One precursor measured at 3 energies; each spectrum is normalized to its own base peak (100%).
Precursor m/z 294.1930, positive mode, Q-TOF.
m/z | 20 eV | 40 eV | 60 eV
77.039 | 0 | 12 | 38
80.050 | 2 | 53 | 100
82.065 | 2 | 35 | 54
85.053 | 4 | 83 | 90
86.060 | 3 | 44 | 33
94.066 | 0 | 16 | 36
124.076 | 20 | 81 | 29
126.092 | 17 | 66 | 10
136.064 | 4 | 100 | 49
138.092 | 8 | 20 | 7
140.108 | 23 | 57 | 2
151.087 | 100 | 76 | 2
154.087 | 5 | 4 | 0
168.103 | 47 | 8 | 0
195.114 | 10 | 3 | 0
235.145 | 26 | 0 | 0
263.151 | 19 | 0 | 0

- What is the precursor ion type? [M+H]+
- Deduce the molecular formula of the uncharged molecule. C14H23N5O2
- Connectivity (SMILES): CNC(C)c1cn(CC(=O)N2CCOCC2C2CC2)nn1
